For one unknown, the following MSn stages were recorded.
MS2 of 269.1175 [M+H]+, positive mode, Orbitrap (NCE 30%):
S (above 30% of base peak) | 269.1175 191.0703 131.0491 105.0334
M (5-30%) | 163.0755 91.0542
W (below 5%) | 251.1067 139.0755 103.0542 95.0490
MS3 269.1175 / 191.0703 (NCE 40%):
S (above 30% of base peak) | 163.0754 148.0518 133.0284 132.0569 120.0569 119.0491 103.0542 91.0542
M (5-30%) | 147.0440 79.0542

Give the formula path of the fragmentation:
C17H17O3+, minus C6H6 gives C11H11O3+
FORMULA: C17H16O3
NAME: 3,4-Dimethoxychalcone
SMILES: COc1ccc(C=CC(=O)c2ccccc2)cc1OC
